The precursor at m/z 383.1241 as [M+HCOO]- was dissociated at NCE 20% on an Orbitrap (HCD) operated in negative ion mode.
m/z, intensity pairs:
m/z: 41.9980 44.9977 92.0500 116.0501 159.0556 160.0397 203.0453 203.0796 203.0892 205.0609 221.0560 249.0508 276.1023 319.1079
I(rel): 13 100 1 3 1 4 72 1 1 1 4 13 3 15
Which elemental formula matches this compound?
C19H18N2O4
Annotated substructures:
amide; lactam; ketone; alcohol; benzene ring
Structural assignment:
CC(C(=O)c1ccccc1)C1(O)C(=O)N(CC(N)=O)c2ccccc21
What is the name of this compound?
2-[3-hydroxy-2-oxo-3-(1-oxo-1-phenylpropan-2-yl)-2,3-dihydro-1H-indol-1-yl]acetamide
